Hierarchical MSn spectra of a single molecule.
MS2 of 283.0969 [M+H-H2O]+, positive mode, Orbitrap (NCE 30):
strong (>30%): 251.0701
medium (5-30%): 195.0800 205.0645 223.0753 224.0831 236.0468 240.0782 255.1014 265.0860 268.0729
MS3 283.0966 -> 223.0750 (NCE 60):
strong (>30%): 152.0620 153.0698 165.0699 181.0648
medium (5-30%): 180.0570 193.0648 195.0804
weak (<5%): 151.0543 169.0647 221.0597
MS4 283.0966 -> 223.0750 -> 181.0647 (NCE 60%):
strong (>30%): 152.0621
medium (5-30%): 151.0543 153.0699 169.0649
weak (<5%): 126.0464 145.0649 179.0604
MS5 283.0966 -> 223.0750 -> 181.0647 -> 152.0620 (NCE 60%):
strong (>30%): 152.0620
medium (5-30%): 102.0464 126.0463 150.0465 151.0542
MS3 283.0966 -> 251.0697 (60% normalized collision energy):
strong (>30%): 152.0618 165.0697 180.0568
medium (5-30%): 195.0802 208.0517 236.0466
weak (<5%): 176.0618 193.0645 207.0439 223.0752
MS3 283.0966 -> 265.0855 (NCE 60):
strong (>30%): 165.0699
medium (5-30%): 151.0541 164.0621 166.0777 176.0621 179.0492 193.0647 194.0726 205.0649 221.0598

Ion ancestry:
C17H15O4+ -(C2H4O2)-> C15H11O2+ -(C2H2O)-> C13H9O+ -(CHO)-> C12H8+
C17H15O4+ -(CH4O)-> C16H11O3+
C17H15O4+ -(H2O)-> C17H13O3+
{"formula": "C17H16O5", "smiles": "c1(OC)c(OC)cccc1C(O)C1OC(=O)c2ccccc21"}
